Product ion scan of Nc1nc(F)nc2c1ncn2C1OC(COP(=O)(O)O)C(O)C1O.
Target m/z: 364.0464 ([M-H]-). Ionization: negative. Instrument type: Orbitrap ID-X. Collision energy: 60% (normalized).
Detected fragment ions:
m/z,I,Annotation
78.9587,100,O3P-
96.9693,29,H2O4P-
132.0314,6,C5H2N5-
152.0376,21,C5H3FN5-
